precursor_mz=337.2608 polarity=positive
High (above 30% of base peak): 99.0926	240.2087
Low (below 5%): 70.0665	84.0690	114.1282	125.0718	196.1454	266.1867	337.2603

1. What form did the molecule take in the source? [M+H]+
2. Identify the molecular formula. C18H32N4O2
3. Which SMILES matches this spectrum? C=CC(C)NC(=O)N1CCN(CC(=O)N2CC(C)CC(C)C2)CC1
4. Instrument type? Bruker timsTOF Pro 2
5. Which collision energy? 20/40/60 eV combined
6. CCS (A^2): 193.6
